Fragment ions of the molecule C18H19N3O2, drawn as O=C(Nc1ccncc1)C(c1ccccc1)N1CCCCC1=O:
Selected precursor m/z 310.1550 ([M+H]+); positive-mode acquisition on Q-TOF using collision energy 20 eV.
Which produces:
- 95.061 / 0.69 <C5H7N2+>
- 188.108 / 0.71 <C12H14NO+>
- 216.103 / 1.00 <C13H14NO2+>
Collision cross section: 177.0
